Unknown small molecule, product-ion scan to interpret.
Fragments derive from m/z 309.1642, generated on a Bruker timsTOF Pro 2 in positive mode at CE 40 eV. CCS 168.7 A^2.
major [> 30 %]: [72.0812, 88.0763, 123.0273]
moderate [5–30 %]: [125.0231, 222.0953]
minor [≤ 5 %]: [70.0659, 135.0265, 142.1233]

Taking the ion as [M+H]+, the neutral mass is 309.1642 - 1.0073 = 308.1569 Da.
28 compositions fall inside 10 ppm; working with C16H24N2O2S (+3.5 ppm; RDBE 6).
Fragment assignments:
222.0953 C12H16NOS+, loss of morpholine (C4H9NO)
123.0273 C7H7S+, loss of C9H18N2O2
88.0763 C4H10NO+, loss of C12H15NOS
72.0812 C4H10N+, loss of C12H15NO2S
70.0659 C4H8N+, loss of C12H17NO2S
Cleaved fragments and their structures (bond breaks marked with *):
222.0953 *C(C)(C)CNC(=O)CSc1ccccc1
123.0273 *CSc1ccccc1
88.0763 *N1CCOCC1
72.0812 *NCC(*)(C)C
The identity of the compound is CC(C)(CNC(=O)CSc1ccccc1)N1CCOCC1, formula C16H24N2O2S.
